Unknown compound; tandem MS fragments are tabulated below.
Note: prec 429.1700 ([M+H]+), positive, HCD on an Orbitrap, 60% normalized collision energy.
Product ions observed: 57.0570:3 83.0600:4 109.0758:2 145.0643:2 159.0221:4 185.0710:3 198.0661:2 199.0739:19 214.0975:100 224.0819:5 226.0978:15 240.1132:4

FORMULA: C20H24N6O3S
SMILES: COc1ccccc1-c1ccc(N2CC(N(C)S(=O)(=O)c3c(C)n[nH]c3C)C2)nn1
